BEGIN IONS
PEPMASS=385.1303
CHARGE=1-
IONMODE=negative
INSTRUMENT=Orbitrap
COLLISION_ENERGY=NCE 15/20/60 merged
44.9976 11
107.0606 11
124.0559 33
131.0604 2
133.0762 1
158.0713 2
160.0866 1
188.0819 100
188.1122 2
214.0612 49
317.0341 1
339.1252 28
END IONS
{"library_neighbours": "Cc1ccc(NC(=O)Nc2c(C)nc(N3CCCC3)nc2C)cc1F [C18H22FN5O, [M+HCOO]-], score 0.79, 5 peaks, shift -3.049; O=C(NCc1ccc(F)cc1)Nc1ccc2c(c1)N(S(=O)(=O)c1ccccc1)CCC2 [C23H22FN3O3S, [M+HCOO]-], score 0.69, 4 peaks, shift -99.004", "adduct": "[M+HCOO]-", "formula": "C18H17FN4O2", "precursor_ion": "C19H18FN4O4-", "smiles": "O=C(Nc1ccc(C)c(F)c1)Nc1c(C)nc2cc(C)ccn2c1=O"}
